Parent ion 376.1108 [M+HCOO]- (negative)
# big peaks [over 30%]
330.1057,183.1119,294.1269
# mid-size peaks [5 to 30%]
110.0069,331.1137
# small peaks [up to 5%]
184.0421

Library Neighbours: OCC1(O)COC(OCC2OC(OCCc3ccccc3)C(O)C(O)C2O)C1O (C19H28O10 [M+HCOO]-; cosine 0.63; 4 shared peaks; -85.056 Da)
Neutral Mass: 331.1121
Candidate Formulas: C14H22ClN3O2S (+1.4 ppm), C12H21N5O2S2 (-3.2 ppm), C23H13N3 (+5.0 ppm); 58 CHNOPSFCl formulas within 10 ppm
Formula: C14H22ClN3O2S
Name: 3-[(5-chlorothiophen-2-yl)methyl]-1-[2-hydroxy-3-(piperidin-1-yl)propyl]urea
Smiles: O=C(NCc1ccc(Cl)s1)NCC(O)CN1CCCCC1
Instrument: Bruker timsTOF Pro 2
Collision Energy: 20 eV
Ccs: 190.9
